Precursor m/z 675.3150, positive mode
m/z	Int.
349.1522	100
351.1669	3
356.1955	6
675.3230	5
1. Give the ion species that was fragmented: [2M+Na]+
2. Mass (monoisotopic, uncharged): 326.1630
3. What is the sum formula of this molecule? C19H22N2O3
4. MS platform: Bruker timsTOF Pro 2
5. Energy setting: 20 eV
6. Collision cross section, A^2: 256.4
